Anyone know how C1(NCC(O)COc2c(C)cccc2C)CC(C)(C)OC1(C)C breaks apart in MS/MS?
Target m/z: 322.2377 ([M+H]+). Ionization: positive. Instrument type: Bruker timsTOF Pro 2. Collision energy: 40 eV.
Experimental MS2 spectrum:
**s, 30-100%** 84.0815 [C5H10N+]; 100.0763 [C5H10NO+]; 105.0704 [C8H9+]; 119.0861 [C9H11+]; 126.0918 [C7H12NO+]; 135.0811 [C9H11O+]; 144.1025 [C7H14NO2+]; 147.0808 [C10H11O+]
CCS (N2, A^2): 178.9
